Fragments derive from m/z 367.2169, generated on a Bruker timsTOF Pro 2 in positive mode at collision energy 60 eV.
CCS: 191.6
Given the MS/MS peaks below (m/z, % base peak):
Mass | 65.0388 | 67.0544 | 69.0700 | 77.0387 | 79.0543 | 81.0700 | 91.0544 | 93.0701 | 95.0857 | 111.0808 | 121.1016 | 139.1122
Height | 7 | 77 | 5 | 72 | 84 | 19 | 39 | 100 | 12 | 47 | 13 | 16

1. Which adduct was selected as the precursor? [M+H]+
2. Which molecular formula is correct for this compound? C18H30N4O2S
3. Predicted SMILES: CCCN(CC(=O)Nc1nncs1)C1CC(OCC)C12CCCCC2
4. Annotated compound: 2-({3-ethoxyspiro[3.5]nonan-1-yl}(propyl)amino)-N-(1,3,4-thiadiazol-2-yl)acetamide
